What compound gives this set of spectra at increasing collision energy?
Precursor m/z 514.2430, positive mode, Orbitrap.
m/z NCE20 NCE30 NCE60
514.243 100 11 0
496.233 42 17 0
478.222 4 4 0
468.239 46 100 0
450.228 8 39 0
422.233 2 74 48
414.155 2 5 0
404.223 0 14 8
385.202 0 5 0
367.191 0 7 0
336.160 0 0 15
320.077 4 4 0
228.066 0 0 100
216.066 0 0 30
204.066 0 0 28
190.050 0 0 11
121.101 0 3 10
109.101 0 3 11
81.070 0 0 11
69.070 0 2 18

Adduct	[M+H]+
Formula	C28H35NO8
Smiles	CC(C)=CCCC1(C)Oc2cc3c(c4c2C2C(O4)C(C)(O)CCC21)CN(C(CCC(=O)O)C(=O)O)C3=O
